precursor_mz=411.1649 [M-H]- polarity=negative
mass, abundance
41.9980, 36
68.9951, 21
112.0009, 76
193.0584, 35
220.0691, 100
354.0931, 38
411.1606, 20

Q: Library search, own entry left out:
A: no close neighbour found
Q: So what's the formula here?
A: C19H23F3N4O3
Q: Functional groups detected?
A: urea, benzene ring, piperidine, trifluoromethyl
Q: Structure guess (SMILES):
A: CCCCOc1ccc(NC(=O)N2CCC(c3nnc(C(F)(F)F)o3)CC2)cc1
Q: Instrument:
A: Orbitrap ID-X
Q: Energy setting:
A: 30% (normalized)
